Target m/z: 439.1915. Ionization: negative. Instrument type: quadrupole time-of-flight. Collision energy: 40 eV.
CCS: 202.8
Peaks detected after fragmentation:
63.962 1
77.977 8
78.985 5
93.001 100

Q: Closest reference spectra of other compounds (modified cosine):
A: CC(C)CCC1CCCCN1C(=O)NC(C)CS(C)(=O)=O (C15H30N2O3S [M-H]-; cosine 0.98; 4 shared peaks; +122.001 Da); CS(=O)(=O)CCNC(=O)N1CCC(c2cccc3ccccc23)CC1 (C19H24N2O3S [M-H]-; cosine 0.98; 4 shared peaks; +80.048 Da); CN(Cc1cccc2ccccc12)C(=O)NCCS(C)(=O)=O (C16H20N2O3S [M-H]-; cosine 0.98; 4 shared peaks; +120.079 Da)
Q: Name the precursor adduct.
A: [M+HCOO]-
Q: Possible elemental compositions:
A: C20H30N2O4S (+1.7 ppm), C17H29ClF2N4O2 (-3.6 ppm), C12H27ClN10O3 (-5.9 ppm), C21H31O5P (+6.1 ppm); 84 CHNOPSFCl formulas within 10 ppm
Q: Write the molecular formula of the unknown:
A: C20H30N2O4S
Q: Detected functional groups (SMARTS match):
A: sulfone; urea; benzene ring; morpholine
Q: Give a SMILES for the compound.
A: CC1(C)CN(C(=O)NC(CS(C)(=O)=O)c2ccccc2)CC2(CCCC2)O1
Q: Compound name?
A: N-(2-methanesulfonyl-1-phenylethyl)-7,7-dimethyl-6-oxa-9-azaspiro[4.5]decane-9-carboxamide
